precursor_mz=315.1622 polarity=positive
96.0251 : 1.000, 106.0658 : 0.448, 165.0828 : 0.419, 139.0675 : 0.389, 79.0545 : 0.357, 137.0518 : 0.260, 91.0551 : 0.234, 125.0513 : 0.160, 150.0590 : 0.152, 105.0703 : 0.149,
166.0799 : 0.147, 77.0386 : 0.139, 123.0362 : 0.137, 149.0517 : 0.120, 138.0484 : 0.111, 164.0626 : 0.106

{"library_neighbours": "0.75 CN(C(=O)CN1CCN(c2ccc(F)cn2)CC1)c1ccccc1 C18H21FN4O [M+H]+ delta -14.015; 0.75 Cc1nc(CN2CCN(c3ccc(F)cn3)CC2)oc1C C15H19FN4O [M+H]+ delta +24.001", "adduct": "[M+H]+", "neutral_mass": "314.1543", "formula": "C17H19FN4O", "fragments": "166.0799 C8H9FN3+; 165.0828 C9H10FN2+; 150.0590 C8H7FN2+; 139.0675 C7H8FN2+; 137.0518 C7H6FN2+; 125.0513 C6H6FN2+; 96.0251 C5H3FN+; 79.0545 C6H7+", "diagnostic_ions": "77.0386 = phenyl", "groups": "amide, primary amine, benzene ring, pyridine, piperazine, aryl fluoride", "smiles": "NC(C(=O)N1CCN(c2ccc(F)cn2)CC1)c1ccccc1", "name": "2-amino-1-[4-(5-fluoropyridin-2-yl)piperazin-1-yl]-2-phenylethan-1-one", "instrument": "Bruker timsTOF Pro 2", "collision_energy": "60 eV", "ccs": "175.6"}
